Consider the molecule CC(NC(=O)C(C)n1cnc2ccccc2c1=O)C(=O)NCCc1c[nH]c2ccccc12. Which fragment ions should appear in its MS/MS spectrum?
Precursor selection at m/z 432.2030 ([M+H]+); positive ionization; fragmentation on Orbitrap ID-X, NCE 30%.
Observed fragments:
[144.0805:118] (C10H10N+)
[173.0708:404] (C10H9N2O+)
[188.0705:38]
[201.0656:999] (C11H9N2O2+)
[244.1080:26] (C13H14N3O2+)
